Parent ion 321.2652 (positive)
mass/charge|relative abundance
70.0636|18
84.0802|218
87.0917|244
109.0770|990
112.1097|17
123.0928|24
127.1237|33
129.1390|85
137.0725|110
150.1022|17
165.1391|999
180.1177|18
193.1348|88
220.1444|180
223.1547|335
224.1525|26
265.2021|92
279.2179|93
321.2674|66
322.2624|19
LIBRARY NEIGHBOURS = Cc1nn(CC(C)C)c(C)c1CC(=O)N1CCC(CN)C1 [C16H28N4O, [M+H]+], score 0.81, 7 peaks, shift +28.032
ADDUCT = [M+H]+
NEUTRAL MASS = 320.2576
FORMULA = C18H32N4O
FRAGMENTS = 279.2179 C15H27N4O+, 223.1547 C11H19N4O+, 220.1444 C12H18N3O+, 165.1391 C10H17N2+, 137.0725 C7H9N2O+, 109.0770 C6H9N2+, 87.0917 C4H11N2+, 84.0802 C5H10N+
NEUTRAL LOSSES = C3H6 (propene) to 279.2179
SMILES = CC1CN(C(=O)Cc2c(C)nn(CC(C)C)c2C)CC1N(C)C
NAME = 2-[3,5-dimethyl-1-(2-methylpropyl)-1H-pyrazol-4-yl]-1-[3-(dimethylamino)-4-methylpyrrolidin-1-yl]ethan-1-one
INSTRUMENT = Bruker timsTOF Pro 2
COLLISION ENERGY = 40 eV
CCS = 188.7
